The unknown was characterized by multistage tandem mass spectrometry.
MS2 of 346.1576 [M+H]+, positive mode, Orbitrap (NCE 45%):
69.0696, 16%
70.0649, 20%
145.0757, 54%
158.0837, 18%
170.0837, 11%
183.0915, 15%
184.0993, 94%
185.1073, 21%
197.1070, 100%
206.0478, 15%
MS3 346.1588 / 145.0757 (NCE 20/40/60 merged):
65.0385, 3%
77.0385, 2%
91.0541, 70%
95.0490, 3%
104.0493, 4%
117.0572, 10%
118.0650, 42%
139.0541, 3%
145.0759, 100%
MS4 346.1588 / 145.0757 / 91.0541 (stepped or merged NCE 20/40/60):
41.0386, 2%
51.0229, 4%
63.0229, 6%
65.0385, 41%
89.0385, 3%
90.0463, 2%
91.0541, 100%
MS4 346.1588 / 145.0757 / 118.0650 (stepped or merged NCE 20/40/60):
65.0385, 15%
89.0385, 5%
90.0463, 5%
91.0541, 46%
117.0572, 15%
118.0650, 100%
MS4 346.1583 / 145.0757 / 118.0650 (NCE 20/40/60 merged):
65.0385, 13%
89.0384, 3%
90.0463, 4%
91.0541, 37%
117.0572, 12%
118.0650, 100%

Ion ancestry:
C18H24N3O2S+, minus C9H15NO2S gives C9H9N2+, minus C2H2N2 gives C7H7+
C18H24N3O2S+, minus C9H15NO2S gives C9H9N2+, minus CHN gives C8H8N+
C18H24N3O2S+, minus C9H15NO2S gives C9H9N2+, minus CHN gives C8H8N+
{"formula": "C18H23N3O2S", "smiles": "O=S(=O)(CCC1CC1)N1CCCC1c1ncc(-c2ccccc2)[nH]1"}
